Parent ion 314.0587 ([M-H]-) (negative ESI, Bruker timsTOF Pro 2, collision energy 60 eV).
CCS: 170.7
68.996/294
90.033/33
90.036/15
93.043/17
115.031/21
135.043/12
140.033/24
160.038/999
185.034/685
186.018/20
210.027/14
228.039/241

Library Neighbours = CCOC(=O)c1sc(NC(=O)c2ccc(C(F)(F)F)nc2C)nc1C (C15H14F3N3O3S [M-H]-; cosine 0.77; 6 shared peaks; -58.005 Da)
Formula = C13H12F3N3OS
Precursor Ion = C13H11F3N3OS-
Smiles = Cc1nc(C(F)(F)F)ccc1C(=O)Nc1nc(C)c(C)s1
Name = N-(4,5-dimethyl-1,3-thiazol-2-yl)-2-methyl-6-(trifluoromethyl)pyridine-3-carboxamide
